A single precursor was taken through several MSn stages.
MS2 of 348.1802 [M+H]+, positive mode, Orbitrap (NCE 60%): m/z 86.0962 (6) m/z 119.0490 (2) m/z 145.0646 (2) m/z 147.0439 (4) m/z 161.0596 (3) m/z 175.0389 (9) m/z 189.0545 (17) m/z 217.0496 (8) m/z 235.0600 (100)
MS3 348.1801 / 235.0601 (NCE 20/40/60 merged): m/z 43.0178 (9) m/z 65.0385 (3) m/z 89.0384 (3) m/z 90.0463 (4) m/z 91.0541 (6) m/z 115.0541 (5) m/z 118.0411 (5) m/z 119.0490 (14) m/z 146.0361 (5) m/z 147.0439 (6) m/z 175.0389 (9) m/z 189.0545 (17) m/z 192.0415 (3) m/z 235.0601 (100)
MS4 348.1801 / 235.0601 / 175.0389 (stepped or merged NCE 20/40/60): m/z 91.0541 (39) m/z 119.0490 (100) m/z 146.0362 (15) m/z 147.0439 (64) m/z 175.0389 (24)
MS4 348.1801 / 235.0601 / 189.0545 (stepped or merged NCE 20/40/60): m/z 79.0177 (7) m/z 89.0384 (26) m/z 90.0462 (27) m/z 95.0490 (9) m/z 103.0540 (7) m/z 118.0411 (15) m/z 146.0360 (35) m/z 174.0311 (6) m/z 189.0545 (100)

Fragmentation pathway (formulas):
C19H26NO5+, minus C7H15N gives C12H11O5+, minus C2H4O2 gives C10H7O3+
C19H26NO5+, minus C7H15N gives C12H11O5+, minus CH2O2 gives C11H9O3+
formula: C19H25NO5
name: ethyl 4-hydroxy-5-methoxy-2-methyl-7-(1-piperidinylmethyl)-1-benzofuran-3-carboxylate
smiles: CCOC(=O)c1c(C)oc2c(CN3CCCCC3)cc(OC)c(O)c12
